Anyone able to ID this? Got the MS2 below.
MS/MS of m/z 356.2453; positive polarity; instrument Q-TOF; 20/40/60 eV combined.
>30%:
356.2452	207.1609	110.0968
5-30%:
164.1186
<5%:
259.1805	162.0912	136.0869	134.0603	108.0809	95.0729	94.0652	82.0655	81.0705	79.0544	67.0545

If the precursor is [M+H]+, then M = 356.2453 - 1.0073 = 355.2380 Da.
Of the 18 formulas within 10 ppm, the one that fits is C20H29N5O (+2.3 ppm, RDBE 9).
Formulas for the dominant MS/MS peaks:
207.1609 C11H19N4+, loss of C9H11NO
164.1186 C9H14N3+, loss of C11H16N2O
110.0968 C7H12N+, loss of C13H18N4O
Cleaved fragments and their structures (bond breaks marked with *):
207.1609 *CN1CCCC(Cn2nc(C)nc2C)C1
Name: 3-{3-[(3,5-dimethyl-1H-1,2,4-triazol-1-yl)methyl]piperidin-1-yl}-N-methyl-N-phenylpropanamide; Formula: C20H29N5O; SMILES: Cc1nc(C)n(CC2CCCN(CCC(=O)N(C)c3ccccc3)C2)n1
